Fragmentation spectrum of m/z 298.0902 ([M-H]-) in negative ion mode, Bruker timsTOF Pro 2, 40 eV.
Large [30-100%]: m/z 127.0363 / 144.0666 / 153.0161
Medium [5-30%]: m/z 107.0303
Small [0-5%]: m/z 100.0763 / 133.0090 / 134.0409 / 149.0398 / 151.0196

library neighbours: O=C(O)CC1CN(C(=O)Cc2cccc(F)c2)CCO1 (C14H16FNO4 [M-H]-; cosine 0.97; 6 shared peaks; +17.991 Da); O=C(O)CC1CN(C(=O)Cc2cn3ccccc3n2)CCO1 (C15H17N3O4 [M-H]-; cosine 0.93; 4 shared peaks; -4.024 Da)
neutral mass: 299.0969
candidate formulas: C14H15F2NO4 (+1.9 ppm), C15H11F2N5 (-2.6 ppm), C10H14FN7OS (+3.4 ppm), C14H16ClF2N3 (-8.7 ppm); 37 CHNOPSFCl formulas within 10 ppm
formula: C14H15F2NO4
fragments: 153.0161 C8H3F2O-; 144.0666 C6H10NO3-; 127.0363 C7H5F2-; 107.0303 C7H4F-; 100.0763 C5H10NO-
groups: carboxylic acid, amide, benzene ring, morpholine, aryl fluoride
smiles: O=C(O)CC1CN(C(=O)Cc2cccc(F)c2F)CCO1
name: 2-{4-[2-(2,3-difluorophenyl)acetyl]morpholin-2-yl}acetic acid
